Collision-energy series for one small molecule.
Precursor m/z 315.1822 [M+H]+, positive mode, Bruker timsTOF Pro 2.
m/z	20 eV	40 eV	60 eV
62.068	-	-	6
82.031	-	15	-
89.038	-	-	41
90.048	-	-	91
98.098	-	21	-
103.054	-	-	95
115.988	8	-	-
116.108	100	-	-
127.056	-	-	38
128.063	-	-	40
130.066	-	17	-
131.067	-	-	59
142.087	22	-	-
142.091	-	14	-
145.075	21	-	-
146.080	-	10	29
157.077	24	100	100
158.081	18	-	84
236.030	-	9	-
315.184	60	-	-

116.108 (C6H14NO+) dominates at low energy and 157.077 (C10H9N2+) at high energy.
Annotated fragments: 157.077 C10H9N2+; 145.075 C9H9N2+; 142.087 C7H12NO2+; 116.108 C6H14NO+; 98.098 C6H12N+; 90.048 C7H6+; 89.038 C7H5+; 82.031 C4H4NO+
Give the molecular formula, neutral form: C17H22N4O2
Proposed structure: O=C(NCc1ccc(-n2cccn2)cc1)N1CCCC(CO)C1
